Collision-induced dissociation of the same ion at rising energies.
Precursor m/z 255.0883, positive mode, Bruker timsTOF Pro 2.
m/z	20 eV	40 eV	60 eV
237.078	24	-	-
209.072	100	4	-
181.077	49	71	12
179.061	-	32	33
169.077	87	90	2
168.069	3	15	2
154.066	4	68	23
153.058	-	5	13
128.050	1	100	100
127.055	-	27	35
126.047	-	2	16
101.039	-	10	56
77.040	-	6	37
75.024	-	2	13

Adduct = [M+H]+
Formula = C13H10N4O2
Smiles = Cc1c(C(=O)O)nnn1-c1ccc2ncccc2c1
